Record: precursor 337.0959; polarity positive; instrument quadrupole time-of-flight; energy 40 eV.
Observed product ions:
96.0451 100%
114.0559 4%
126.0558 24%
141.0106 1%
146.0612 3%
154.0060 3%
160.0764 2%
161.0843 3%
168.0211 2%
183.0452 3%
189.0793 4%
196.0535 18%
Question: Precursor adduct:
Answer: [M+H]+
Question: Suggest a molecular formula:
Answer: C16H17ClN2O4
Question: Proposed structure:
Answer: Cc1cc(COCC(=O)N2CC(C)Oc3ccc(Cl)cc32)no1
Question: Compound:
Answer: 1-(6-chloro-2-methyl-3,4-dihydro-2H-1,4-benzoxazin-4-yl)-2-[(5-methyl-1,2-oxazol-3-yl)methoxy]ethan-1-one
